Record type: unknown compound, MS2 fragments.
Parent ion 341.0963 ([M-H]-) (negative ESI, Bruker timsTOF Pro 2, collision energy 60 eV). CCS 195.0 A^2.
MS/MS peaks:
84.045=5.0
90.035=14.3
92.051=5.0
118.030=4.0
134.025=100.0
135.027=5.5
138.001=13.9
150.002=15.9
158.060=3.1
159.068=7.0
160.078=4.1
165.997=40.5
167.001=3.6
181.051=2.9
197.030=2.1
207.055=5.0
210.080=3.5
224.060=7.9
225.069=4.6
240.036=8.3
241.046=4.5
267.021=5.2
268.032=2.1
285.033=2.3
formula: C18H18N2O3S
name: 3-cyclopropaneamido-N-(3-methanesulfinylphenyl)benzamide
smiles: CS(=O)c1cccc(NC(=O)c2cccc(NC(=O)C3CC3)c2)c1
